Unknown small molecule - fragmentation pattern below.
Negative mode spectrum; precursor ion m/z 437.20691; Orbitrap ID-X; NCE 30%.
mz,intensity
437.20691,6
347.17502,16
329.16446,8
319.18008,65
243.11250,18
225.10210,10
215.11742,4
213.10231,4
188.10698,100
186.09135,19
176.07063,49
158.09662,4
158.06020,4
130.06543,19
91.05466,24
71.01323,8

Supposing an [M-H]- ion, M works out to 437.20691 + 1.0073 = 438.2142 Da.
Only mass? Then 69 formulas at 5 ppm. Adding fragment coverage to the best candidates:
C19H31N6O4P -0.6 ppm, 100%
C18H27FN8O4 +0.6 ppm, 100%
C20H31ClN6O3 -1.0 ppm, 100%
C15H28F2N8O5 -2.0 ppm, 84%
C25H30N2O5 -2.9 ppm, 100%
Tie-break: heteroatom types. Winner C25H30N2O5 (-2.9 ppm, RDBE 12); runner-up C19H31N6O4P needs more element kinds.
Fragment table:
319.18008 C21H23N2O-, loss of C4H6O4
188.10698 C12H14NO-, loss of C13H15NO4
186.09135 C12H12NO-, loss of C13H17NO4
176.07063 C10H10NO2-, loss of C15H19NO3
91.05466 C7H7-, loss of C18H22N2O5
Pretty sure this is quinapril, C25H30N2O5, SMILES CCOC(=O)C(CCc1ccccc1)NC(C)C(=O)N1Cc2ccccc2CC1C(=O)O.
Record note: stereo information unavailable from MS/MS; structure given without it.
